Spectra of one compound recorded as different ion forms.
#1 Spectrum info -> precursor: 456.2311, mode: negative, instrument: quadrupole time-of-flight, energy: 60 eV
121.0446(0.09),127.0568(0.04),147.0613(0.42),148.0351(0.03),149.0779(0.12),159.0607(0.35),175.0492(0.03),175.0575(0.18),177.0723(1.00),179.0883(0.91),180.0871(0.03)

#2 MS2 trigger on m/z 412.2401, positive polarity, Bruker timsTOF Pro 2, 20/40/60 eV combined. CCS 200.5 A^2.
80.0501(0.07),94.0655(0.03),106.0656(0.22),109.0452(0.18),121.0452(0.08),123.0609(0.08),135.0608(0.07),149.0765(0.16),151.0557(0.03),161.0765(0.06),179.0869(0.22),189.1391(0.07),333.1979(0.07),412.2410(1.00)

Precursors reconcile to 411.2329 from 456.2311 as [M+HCOO]-, 411.2328 from 412.2401 as [M+H]+.
- State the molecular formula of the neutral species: C24H30FN3O2
- Peak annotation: from the [M+HCOO]- precursor, 179.0883 C11H12FO-; 177.0723 C11H10FO-; 175.0575 C11H8FO-; 159.0607 C11H8F-; 147.0613 C10H8F-
- Suggested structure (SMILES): CC(c1ccncc1)N1CCC(NC(=O)C2(c3ccc(F)cc3)CCOCC2)CC1
